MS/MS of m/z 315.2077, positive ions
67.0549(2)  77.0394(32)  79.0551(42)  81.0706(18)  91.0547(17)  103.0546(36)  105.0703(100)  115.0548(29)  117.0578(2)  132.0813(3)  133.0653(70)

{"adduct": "[M+H]+", "neutral_mass": "314.1994", "formula": "C19H26N2O2", "precursor_ion": "C19H27N2O2+", "fragments": "133.0653 C9H9O+; 105.0703 C8H9+; 79.0551 C6H7+", "smiles": "O=C(NCCC1=CCCCCC1)NC1c2ccccc2CC1O", "instrument": "Bruker timsTOF Pro 2", "collision_energy": "60 eV", "ccs": "178.8"}
